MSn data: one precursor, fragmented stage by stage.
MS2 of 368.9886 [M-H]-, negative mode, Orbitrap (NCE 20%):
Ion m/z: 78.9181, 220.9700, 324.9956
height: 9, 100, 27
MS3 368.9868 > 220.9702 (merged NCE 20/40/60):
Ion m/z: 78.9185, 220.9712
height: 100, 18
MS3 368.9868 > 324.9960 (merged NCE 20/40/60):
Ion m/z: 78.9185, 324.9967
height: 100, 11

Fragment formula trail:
C17H10BrN2O3- -(C8H4O3)-> C9H6BrN2-
C17H10BrN2O3- -(CO2)-> C16H10BrN2O-
{"formula": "C17H11BrN2O3", "smiles": "O=C(O)c1ccccc1C(=O)Nc1ccc(Br)c2cccnc12"}
